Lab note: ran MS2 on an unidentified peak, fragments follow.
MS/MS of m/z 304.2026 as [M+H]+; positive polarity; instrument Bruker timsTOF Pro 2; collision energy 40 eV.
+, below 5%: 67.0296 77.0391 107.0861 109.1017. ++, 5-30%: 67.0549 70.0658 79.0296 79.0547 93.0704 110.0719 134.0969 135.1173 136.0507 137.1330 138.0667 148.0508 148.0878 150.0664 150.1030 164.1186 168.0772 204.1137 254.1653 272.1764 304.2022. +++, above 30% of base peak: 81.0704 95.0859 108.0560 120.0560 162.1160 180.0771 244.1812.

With [M+H]+ as the ion type, we get M = 304.2026 - 1.0073 = 303.1953.
Exam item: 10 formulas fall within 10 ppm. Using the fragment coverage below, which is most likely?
C10H25N9S -0.1 ppm, 70%
C17H25N3O2 +2.1 ppm, 99%
C10H22FN9O +7.2 ppm, 83%
C17H25N3O2 (+2.1 ppm, RDBE 7) gives the best fit to the product ions.
Going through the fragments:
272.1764 C16H22N3O+, loss of methanol (CH4O)
244.1812 C15H22N3+, loss of C2H4O2
180.0771 C8H10N3O2+, loss of C9H16
120.0560 C6H6N3+, loss of C11H20O2
108.0560 C5H6N3+, loss of C12H20O2
95.0859 C7H11+, loss of C10H15N3O2
81.0704 C6H9+, loss of C11H17N3O2
Assign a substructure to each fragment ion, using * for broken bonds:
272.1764 *C(=O)c1cc(C)nc(N2CCCCC2C2CCCC2)n1
244.1812 *c1cc(C)nc(N2CCCCC2C2CCCC2)n1
180.0771 *CN(*)c1nc(C)cc(C(=O)OC)n1
95.0859 *CC(*)C1CCCC1
Compound: methyl 2-(2-cyclopentylpiperidin-1-yl)-6-methylpyrimidine-4-carboxylate. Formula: C17H25N3O2. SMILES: COC(=O)c1cc(C)nc(N2CCCCC2C2CCCC2)n1.
